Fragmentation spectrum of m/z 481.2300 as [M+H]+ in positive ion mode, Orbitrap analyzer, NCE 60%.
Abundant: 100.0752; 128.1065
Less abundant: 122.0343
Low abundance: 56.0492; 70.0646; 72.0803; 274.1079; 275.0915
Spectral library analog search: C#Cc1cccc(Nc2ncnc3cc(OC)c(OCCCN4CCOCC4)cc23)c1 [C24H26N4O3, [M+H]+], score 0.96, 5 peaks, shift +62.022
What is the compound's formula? C23H28N8O4
Fragment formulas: 128.1065 C7H14NO+, 122.0343 C5H4N3O+, 100.0752 C5H10NO+
Ontology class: Diazanaphthalenes / Benzodiazines
Detected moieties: methoxy; tertiary amine; benzene ring; morpholine; pyrimidine
Structure, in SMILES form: COc1c(OCCCN2CCOCC2)ccc2c3n(c(=NC(=O)c4cnc(N)nc4)nc12)CCN3
So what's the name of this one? Copanlisib
